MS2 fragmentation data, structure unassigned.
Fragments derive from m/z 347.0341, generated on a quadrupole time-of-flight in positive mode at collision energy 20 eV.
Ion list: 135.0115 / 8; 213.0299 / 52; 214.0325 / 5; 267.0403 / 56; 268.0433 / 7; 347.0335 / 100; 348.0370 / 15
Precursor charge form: [M+H]+
Mass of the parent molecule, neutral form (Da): 346.0257
Composition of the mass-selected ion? C13H13F2N2O3S2+
Calculated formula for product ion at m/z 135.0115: C4H7O3S+
For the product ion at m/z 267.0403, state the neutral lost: CH4O2S
Empirical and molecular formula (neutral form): C13H12F2N2O3S2
Connectivity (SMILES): CS(=O)(=O)CCC(=O)Nc1nc(-c2ccc(F)c(F)c2)cs1
Q: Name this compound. N-[4-(3,4-difluorophenyl)-1,3-thiazol-2-yl]-3-methanesulfonylpropanamide
